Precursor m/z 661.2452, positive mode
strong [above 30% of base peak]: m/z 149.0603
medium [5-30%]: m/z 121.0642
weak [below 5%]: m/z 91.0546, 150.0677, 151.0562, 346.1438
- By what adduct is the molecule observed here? [2M+H]+
- Neutral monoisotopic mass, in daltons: 330.1191
- MolecularFormula: C15H17F3N2O3
- Calculated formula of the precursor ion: C30H35F6N4O6+
- For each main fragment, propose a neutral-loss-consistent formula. 149.0603 C9H9O2+; 121.0642 C8H9O+
- What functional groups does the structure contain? amide; methoxy; benzene ring; pyrrolidine; trifluoromethyl
- SMILES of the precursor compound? COc1cc(C(=O)N2CC(C(N)=O)C(C(F)(F)F)C2)ccc1C
- MS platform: Bruker timsTOF Pro 2
- Energy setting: 60 eV
- Collision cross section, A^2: 243.9
